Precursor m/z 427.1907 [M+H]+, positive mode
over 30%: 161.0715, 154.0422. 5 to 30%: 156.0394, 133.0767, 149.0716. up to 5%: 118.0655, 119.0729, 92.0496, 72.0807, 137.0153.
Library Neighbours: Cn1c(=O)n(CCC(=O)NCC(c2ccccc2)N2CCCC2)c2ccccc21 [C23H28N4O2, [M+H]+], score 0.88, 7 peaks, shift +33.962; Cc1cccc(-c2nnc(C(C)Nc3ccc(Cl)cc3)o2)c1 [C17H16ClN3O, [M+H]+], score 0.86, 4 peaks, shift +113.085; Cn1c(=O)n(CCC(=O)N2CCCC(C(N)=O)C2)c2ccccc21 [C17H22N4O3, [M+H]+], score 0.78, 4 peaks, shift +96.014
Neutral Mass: 426.1823
Candidate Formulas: C13H27F5N6O2S (-0.5 ppm), C23H27ClN4O2 (+2.7 ppm), C19H31N4O3PS (-4.8 ppm); 154 CHNOPSFCl formulas within 10 ppm
Formula: C23H27ClN4O2
Fragments: 161.0715 C9H9N2O+, 154.0422 C8H9ClN+, 133.0767 C8H9N2+
Smiles: Cn1c(=O)n(CCC(=O)NCC(c2ccccc2Cl)N2CCCC2)c2ccccc21
Instrument: Bruker timsTOF Pro 2
Collision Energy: 60 eV
Ccs: 195.6
